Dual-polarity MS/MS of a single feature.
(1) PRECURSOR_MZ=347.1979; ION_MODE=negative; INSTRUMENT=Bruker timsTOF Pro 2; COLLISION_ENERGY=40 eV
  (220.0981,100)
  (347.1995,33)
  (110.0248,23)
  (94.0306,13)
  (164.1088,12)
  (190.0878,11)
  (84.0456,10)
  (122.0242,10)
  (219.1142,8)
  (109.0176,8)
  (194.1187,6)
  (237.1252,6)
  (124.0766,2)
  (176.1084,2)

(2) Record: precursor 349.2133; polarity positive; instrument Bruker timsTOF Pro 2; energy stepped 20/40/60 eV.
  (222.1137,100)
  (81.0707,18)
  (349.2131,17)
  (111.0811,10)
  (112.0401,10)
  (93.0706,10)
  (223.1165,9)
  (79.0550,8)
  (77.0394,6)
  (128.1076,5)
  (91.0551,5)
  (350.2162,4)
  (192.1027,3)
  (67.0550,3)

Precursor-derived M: 348.2052 from 347.1979 as [M-H]-, 348.2060 from 349.2133 as [M+H]+.
Neutral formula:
C19H28N2O4
Annotate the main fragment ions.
from the [M+H]+ precursor, 222.1137 C12H16NO3+; 112.0401 C5H6NO2+; 111.0811 C7H11O+; 93.0706 C7H9+; 81.0707 C6H9+
Can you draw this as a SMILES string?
C1COCCC12CC2NC(=O)C1CC1C(=O)NC1CC12CCOCC2
Proposed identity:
(1R,2S)-N1,N2-bis({6-oxaspiro[2.5]octan-1-yl})cyclopropane-1,2-dicarboxamide
